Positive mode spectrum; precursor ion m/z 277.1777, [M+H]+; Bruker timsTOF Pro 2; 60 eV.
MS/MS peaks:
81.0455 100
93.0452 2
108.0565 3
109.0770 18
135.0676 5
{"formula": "C13H20N6O", "smiles": "c1(CN2CC(OC)CC2c2ncn[nH]2)ccnn1CC"}
